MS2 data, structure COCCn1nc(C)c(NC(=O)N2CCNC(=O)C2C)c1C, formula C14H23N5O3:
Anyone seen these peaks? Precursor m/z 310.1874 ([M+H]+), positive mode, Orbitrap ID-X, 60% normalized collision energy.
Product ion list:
44.0493 = 27 "C2H6N+"
59.0489 = 69 "C3H7O+"
68.0492 = 27 "C4H6N+"
80.0492 = 24 "C5H6N+"
95.0601 = 19 "C5H7N2+"
164.0819 = 100 "C8H10N3O+"
196.1082 = 26 "C9H14N3O2+"
